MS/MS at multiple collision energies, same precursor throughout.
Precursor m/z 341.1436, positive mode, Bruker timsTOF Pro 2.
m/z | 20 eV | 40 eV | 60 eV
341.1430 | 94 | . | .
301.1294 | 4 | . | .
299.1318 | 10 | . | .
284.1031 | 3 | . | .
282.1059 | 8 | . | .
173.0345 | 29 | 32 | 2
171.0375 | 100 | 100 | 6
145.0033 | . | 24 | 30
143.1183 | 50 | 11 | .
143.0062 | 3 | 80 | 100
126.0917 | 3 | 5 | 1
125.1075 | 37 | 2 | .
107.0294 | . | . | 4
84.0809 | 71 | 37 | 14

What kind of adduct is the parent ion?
[M+H]+
Formula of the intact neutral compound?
C17H22ClFN2O2
What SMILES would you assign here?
CC(=O)NC1CCCN(C(=O)C(C)(C)c2ccc(Cl)cc2F)C1
